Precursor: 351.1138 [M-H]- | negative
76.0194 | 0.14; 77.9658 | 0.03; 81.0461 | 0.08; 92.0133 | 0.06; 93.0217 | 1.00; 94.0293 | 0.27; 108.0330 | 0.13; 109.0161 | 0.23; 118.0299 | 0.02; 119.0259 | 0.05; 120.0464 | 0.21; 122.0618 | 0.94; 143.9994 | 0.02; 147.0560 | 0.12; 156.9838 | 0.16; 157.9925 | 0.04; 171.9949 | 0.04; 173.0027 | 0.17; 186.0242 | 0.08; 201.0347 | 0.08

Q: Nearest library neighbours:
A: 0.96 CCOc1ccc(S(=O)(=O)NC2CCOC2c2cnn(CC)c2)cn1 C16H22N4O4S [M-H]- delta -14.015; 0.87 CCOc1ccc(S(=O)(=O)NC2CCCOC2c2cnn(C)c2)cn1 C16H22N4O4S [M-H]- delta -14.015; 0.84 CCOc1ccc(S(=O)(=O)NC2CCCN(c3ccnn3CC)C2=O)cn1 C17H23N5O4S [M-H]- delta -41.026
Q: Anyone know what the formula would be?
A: C15H20N4O4S
Q: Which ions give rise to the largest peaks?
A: 186.0242 C7H8NO3S-; 173.0027 C5H5N2O3S-; 147.0560 C8H7N2O-; 122.0618 C7H8NO-; 120.0464 C7H6NO-; 108.0330 C5H4N2O-; 94.0293 C5H4NO-; 76.0194 C5H2N-
Q: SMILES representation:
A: n1cc(C2OCCC2NS(=O)(=O)c2ccc(OCC)nc2)cn1C
Q: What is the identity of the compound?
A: 6-ethoxy-N-[(2R,3S)-2-(1-methyl-1H-pyrazol-4-yl)oxolan-3-yl]pyridine-3-sulfonamide
Q: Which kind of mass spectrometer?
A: Bruker timsTOF Pro 2
Q: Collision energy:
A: 60 eV
Q: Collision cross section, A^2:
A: 183.5
